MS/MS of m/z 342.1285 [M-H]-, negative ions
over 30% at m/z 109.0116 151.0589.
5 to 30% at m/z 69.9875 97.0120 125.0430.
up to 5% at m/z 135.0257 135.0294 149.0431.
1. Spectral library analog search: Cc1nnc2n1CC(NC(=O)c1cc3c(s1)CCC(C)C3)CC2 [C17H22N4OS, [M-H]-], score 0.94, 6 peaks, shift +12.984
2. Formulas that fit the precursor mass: C18H21N3O2S (+1.0 ppm), C19H22NO3P (+6.0 ppm), C10H20ClF2N7O2 (+6.6 ppm), C10H22FN5O5S (+9.4 ppm); 59 CHNOPSFCl formulas within 10 ppm
3. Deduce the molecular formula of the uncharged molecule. C18H21N3O2S
4. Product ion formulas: 151.0589 C9H11S-, 125.0430 C7H9S-, 109.0116 C6H5S-, 97.0120 C5H5S-
5. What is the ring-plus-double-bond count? 10
6. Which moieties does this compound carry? amide; pyridine; thiophene
7. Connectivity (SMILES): CC1CCc2sc(C(=O)Nc3ccnc(C(=O)N(C)C)c3)cc2C1
8. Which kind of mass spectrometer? Bruker timsTOF Pro 2
9. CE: 60 eV
10. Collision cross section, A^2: 195.3
